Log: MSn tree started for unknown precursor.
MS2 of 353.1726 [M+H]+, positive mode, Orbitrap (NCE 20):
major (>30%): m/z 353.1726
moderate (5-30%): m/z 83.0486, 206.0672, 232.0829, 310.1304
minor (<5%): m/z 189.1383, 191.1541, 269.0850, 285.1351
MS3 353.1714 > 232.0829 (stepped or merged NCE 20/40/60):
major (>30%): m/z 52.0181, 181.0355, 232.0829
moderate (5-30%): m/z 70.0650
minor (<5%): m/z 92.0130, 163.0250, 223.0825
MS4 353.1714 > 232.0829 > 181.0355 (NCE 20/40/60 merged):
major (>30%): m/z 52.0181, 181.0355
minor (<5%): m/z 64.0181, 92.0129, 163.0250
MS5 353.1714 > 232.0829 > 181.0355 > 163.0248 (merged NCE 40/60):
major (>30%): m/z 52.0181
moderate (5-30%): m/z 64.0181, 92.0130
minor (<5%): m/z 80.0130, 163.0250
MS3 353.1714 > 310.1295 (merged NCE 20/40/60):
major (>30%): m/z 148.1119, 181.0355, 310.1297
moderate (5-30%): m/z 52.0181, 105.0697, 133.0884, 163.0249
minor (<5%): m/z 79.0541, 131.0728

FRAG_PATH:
C18H21N6O2+ -(C8H11N)-> C10H10N5O2+
C18H21N6O2+ -(C2H5N)-> C16H16N5O2+
{"formula": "C18H20N6O2", "smiles": "Cc1cccc(N2CCN(C(=O)c3[nH]nc4c(=O)[nH]cnc34)CC2)c1C"}
